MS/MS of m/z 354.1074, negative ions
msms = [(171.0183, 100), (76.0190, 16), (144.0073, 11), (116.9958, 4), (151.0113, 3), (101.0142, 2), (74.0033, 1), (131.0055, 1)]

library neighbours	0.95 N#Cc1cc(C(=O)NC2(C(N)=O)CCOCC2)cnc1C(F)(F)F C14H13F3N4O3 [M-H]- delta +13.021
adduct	[M-H]-
candidate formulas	C16H16F3N3O3 (+0.8 ppm), C18H20ClF2NO2 (-1.1 ppm), C11H17ClF3N7O (+3.3 ppm), C18H17N3O5 (-6.0 ppm); 87 CHNOPSFCl formulas within 10 ppm
formula	C16H16F3N3O3
fragments	171.0183 C7H2F3N2-; 144.0073 C6HF3N-; 76.0190 C5H2N-
smiles	N#Cc1cc(C(=O)NC2CC(O)C23CCOCC3)cnc1C(F)(F)F
name	5-cyano-N-[(1R,3R)-3-hydroxy-7-oxaspiro[3.5]nonan-1-yl]-6-(trifluoromethyl)pyridine-3-carboxamide
instrument	Bruker timsTOF Pro 2
collision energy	60 eV
ccs	178.0
